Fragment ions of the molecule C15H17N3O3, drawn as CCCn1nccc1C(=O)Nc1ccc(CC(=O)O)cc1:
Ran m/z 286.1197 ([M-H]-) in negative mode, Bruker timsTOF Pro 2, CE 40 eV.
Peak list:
67.031|29 [C3H3N2-]
82.067|100
104.050|11 [C7H6N-]
109.078|9 [C6H9N2-]
132.045|45 [C8H6NO-]
200.084|3 [C11H10N3O-]
241.123|6 [C14H15N3O-]
